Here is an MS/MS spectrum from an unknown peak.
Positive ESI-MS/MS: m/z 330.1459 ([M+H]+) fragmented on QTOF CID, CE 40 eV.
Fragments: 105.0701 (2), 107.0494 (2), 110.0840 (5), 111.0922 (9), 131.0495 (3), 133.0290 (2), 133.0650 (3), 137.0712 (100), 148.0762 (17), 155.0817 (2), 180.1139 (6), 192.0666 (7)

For [M+H]+ the neutral molecule weighs 330.1459 - 1.0073 = 329.1386.
Candidates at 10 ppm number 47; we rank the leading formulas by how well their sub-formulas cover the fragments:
C14H20FN3O5 -0.2 ppm, 100%
C10H19N9O2S +1.2 ppm, 100%
C17H19N3O4 +3.2 ppm, 100%
Equal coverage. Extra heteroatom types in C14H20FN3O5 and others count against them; C17H19N3O4 stands (+3.2 ppm, RDBE 10).
Assigned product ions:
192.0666 C10H10NO3+, loss of C7H10N2O
180.1139 C9H14N3O+, loss of C8H6O3
148.0762 C9H10NO+, loss of C8H10N2O3
137.0712 C7H9N2O+, loss of C10H11NO3
111.0922 C6H11N2+, loss of C11H9NO4
110.0840 C6H10N2+, loss of C11H10NO4
Substructures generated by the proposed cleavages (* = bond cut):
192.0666 *N1CCOc2ccccc2C1C(=O)O
180.1139 *CCN(*)C(=O)c1c(C)nn(C)c1C
148.0762 *C1c2ccccc2OCCN1*
137.0712 *C(=O)c1c(C)nn(C)c1C
The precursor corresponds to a C17H19N3O4 species with structure Cc1c(C(=O)N2CCOc3ccccc3C2C(=O)O)c(C)nn1C.
